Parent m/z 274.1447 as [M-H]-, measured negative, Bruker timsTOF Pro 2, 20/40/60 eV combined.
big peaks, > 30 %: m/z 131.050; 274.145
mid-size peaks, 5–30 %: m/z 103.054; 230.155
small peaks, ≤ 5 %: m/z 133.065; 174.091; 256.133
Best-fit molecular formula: C16H21NO3. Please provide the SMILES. CCC1CCN(C(=O)CCc2ccccc2C(=O)O)C1.
